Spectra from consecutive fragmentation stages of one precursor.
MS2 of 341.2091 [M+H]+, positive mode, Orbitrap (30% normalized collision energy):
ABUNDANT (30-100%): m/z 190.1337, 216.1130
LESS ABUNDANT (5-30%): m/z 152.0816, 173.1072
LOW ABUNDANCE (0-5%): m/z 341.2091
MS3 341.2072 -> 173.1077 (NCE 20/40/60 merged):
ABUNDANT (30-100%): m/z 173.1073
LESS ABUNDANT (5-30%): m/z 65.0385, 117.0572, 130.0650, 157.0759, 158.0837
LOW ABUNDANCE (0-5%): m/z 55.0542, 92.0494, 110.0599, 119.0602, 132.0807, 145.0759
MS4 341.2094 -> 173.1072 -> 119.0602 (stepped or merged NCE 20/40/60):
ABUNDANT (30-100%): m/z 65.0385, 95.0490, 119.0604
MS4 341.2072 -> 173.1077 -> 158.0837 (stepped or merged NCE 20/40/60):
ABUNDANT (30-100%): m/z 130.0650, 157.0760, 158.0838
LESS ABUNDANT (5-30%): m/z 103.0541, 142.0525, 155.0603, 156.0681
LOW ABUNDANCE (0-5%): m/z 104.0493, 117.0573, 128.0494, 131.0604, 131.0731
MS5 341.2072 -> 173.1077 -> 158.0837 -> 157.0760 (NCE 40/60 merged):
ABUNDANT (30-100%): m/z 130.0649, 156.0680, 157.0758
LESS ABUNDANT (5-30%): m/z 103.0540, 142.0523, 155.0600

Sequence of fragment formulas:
C18H25N6O+ -(C7H12N4O)-> C11H13N2+ -(C4H6)-> C7H7N2+
C18H25N6O+ -(C7H12N4O)-> C11H13N2+ -(CH3)-> C10H10N2+ -(H)-> C10H9N2+
FORMULA: C18H24N6O
SMILES: CC(C)n1cc(NC(=O)N2Cc3ncccc3N3CCCC3C2)cn1
